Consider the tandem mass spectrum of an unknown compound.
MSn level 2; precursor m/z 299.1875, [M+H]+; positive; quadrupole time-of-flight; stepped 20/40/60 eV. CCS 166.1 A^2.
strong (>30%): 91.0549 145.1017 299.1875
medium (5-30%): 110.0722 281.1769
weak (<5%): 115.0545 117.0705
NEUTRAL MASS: 298.1794
PRECURSOR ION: C17H23N4O+
FRAGMENTS: 281.1769 C17H21N4+, 145.1017 C11H13+, 110.0722 C5H8N3+, 91.0549 C7H7+
NEUTRAL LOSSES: H2O (water) to 281.1769
DIAGNOSTIC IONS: 91.0549 = benzyl/tropylium
FORMULA: C17H22N4O
RDBE: 9
GROUPS: amide, benzene ring
SMILES: Cn1ncnc1CCNC(=O)C1(Cc2ccccc2)CCC1
